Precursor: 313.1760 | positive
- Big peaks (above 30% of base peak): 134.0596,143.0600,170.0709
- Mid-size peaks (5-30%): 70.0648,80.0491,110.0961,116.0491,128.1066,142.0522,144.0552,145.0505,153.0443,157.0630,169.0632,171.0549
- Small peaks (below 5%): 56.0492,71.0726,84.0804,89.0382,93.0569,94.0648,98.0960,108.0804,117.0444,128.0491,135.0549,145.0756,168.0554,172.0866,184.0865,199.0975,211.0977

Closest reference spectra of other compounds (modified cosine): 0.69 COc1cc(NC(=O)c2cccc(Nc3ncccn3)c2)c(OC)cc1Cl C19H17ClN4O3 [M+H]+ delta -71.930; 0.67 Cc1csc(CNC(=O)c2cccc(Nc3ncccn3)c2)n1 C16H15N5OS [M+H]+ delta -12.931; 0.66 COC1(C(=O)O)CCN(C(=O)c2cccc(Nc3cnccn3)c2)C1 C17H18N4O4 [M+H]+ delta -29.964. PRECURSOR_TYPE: [M+H]+. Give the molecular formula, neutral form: C16H20N6O. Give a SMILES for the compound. CC1CN(Cc2cn(-c3ccc4nc[nH]c4c3)nn2)CC(C)O1. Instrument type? Orbitrap ID-X. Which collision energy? 60% (normalized).
